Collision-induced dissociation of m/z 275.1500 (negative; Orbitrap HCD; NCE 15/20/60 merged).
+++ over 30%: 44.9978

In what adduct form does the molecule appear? [M+HCOO]-
MONOISOTOPIC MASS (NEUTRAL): 230.1518
Candidate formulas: C12H22O4 (-0.1 ppm)
Molecular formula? C12H22O4
Parent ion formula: C13H23O6-
Exercise: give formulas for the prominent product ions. 44.9978 CHO2-
